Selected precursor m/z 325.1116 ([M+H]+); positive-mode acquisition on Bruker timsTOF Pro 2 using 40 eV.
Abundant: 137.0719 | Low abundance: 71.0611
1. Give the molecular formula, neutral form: C14H14F2N4O3
2. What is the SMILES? O=C(NCc1cc2n(n1)CCCO2)c1ccnc(OC(F)F)c1
